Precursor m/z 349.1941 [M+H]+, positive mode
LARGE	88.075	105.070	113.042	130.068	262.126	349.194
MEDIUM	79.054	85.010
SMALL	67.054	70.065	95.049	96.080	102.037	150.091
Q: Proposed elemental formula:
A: C19H28N2O2S
Q: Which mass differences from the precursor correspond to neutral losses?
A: C4H9NO (morpholine) to 262.126
Q: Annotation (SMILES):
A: Cc1cccc(CC(=O)NCC2(N3CCOCC3)CCSCC2)c1
Q: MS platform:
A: Orbitrap ID-X
Q: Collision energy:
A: merged NCE 20/30/60
